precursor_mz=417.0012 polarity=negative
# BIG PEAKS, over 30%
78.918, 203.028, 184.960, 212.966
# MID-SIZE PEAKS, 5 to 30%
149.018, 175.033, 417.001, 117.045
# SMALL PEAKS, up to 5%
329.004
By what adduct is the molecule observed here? [M-H]-. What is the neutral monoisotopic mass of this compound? 418.0099. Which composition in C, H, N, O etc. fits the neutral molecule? C17H15BrN4O2S. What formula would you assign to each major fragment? 212.966 C7H6BrN2O-; 203.028 C10H7N2OS-; 78.918 Br-. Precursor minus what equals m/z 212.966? C10H8N2OS. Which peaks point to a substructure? 78.918 = bromide. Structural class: Benzimidazoles. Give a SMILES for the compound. c1cccc2[nH]c(SC(C)C(=O)NN=Cc3cc(Br)ccc3O)nc12. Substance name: KH7. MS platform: Orbitrap ID-X. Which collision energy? NCE 15/20/60 merged.
